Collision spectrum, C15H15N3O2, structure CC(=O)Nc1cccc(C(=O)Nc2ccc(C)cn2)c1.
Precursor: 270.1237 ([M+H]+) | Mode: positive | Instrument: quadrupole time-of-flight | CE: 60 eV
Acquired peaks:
Tall:
65.039, 92.050
Medium:
77.038, 79.054, 93.034, 102.034, 106.065, 134.060
CCS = 163.2
